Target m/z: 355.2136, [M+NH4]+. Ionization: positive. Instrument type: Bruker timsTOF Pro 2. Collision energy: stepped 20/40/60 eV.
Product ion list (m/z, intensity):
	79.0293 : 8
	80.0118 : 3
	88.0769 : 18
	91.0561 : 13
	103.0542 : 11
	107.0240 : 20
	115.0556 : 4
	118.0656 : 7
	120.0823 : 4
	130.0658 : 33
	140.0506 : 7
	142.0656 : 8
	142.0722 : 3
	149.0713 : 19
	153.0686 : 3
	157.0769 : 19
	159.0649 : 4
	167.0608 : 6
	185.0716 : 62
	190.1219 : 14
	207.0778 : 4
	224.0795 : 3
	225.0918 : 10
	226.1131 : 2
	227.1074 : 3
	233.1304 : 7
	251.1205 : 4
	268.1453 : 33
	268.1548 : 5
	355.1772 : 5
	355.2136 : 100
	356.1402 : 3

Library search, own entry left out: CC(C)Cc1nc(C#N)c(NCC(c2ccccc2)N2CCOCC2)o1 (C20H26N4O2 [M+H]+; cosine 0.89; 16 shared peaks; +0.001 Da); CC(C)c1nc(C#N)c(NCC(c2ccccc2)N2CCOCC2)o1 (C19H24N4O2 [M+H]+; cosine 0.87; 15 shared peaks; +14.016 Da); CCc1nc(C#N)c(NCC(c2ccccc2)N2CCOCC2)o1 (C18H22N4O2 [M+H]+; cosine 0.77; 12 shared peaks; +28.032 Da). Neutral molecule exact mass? 337.1790. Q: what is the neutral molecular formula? C20H23N3O2. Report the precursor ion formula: C20H27N4O2+. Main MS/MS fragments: 268.1453 C16H18N3O+; 190.1219 C12H16NO+; 185.0716 C11H9N2O+; 157.0769 C10H9N2+; 149.0713 C8H9N2O+; 130.0658 C9H8N+; 103.0542 C8H7+; 91.0561 C7H7+. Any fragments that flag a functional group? 91.0561 = benzyl/tropylium. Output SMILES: c1nc(C)ccc1C(=O)NC(Cc1ccccc1)C(=O)N1CCCC1. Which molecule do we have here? 6-methyl-N-[1-oxo-3-phenyl-1-(pyrrolidin-1-yl)propan-2-yl]pyridine-3-carboxamide.
